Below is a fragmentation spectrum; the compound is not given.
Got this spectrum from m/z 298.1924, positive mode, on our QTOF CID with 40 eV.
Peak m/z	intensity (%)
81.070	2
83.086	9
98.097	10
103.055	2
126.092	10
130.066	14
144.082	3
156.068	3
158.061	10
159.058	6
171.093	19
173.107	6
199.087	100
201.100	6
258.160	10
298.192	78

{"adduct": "[M+H]+", "neutral_mass": "297.1841", "precursor_ion": "C18H24N3O+", "formula": "C18H23N3O", "rdbe": "9", "smiles": "Cc1cc(C)n(-c2ccc(C(=O)N3CCCCCC3)cc2)n1"}
